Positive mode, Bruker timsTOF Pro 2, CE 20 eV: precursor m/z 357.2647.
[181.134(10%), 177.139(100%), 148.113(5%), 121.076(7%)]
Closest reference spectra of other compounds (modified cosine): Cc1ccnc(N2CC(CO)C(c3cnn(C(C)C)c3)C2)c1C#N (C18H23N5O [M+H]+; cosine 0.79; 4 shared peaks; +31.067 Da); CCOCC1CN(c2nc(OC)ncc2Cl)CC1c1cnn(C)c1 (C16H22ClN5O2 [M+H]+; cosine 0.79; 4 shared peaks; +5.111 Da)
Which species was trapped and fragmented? [M+H]+
Molecular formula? C21H32N4O
Write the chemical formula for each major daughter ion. 181.134 C10H17N2O+, 177.139 C11H17N2+, 121.076 C7H9N2+
Any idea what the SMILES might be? c1(C2OCCC2CNC(CC(C)C)c2ccccn2)c(C)nn(C)c1C
Compound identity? [3-methyl-1-(pyridin-2-yl)butyl]({[(2S,3R)-2-(1,3,5-trimethyl-1H-pyrazol-4-yl)oxolan-3-yl]methyl})amine
